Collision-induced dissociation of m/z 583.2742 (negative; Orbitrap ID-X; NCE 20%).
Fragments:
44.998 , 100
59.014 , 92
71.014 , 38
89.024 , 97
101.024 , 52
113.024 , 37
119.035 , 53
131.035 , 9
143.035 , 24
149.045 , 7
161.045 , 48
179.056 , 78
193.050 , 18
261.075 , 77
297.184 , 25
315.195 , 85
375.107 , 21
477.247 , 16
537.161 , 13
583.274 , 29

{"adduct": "[M+HCOO]-", "formula": "C28H42O10", "smiles": "CC(=O)OC12CC(C)C(O)C1C=C(COC1OC(CO)C(O)C(O)C1O)CCC1C(C=C(C)C2=O)C1(C)C"}
